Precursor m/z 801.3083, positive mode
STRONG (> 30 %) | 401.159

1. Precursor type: [2M+H]+
2. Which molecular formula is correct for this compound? C21H19F3N4O
3. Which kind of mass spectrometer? Bruker timsTOF Pro 2
4. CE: 20 eV
5. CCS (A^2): 289.4
